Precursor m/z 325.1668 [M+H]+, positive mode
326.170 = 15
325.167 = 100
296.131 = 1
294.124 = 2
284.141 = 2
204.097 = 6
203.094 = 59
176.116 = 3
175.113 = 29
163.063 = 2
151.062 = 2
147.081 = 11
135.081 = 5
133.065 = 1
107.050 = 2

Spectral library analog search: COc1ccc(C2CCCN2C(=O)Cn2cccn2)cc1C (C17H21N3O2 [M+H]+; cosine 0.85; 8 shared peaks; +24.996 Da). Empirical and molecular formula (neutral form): C18H20N4O2. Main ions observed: 203.094 C10H11N4O+; 175.113 C12H15O+; 147.081 C10H11O+; 135.081 C9H11O+. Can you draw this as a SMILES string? CCOc1ccc(C2CCCN2c2ncnc3onc(C)c23)cc1. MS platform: Bruker timsTOF Pro 2. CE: 20 eV. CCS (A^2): 178.6.
